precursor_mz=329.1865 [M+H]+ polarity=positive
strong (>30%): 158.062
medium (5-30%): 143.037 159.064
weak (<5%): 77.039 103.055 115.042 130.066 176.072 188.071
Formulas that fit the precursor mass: C19H24N2O3 (+1.6 ppm), C9H25FN8O2S (-4.0 ppm), C18H29ClO3 (-4.0 ppm), C14H30FO5P (-6.9 ppm); 37 CHNOPSFCl formulas within 10 ppm. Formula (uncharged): C19H24N2O3. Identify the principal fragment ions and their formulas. 188.071 C11H10NO2+, 158.062 C10H8NO+, 143.037 C9H5NO+. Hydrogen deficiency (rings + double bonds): 9. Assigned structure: C1CCCC(NC(=O)Cn2ccc3ccc(OC)cc3c2=O)CC1. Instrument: Bruker timsTOF Pro 2. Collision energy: 60 eV. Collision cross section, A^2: 185.6.
